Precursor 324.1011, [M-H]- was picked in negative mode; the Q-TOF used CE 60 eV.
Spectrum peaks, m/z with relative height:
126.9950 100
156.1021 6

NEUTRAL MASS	325.1081
FORMULA	C16H20ClNO4
FRAGMENTS	156.1021 C8H14NO2-; 126.9950 C6H4ClO-
GROUPS	carboxylic acid; amide; benzene ring; piperidine; aryl chloride
SMILES	O=C(O)CCC1CCCN(C(=O)COc2ccc(Cl)cc2)C1
